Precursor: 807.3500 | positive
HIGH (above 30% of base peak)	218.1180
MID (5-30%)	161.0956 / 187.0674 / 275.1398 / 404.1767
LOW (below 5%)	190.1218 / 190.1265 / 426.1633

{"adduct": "[2M+H]+", "formula": "C21H23F2N3O3", "smiles": "CC(C)(C)c1ccc(C(=O)NCC(=O)NCC(=O)Nc2ccc(F)c(F)c2)cc1", "instrument": "Bruker timsTOF Pro 2", "collision_energy": "40 eV", "ccs": "279.1"}
